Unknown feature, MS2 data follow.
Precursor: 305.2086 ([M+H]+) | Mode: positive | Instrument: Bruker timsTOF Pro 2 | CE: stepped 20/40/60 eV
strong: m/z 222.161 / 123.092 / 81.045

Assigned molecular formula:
C15H24N6O
Write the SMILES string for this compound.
COC1CC(c2nncn2C)N(Cc2ccnn2C(C)C)C1
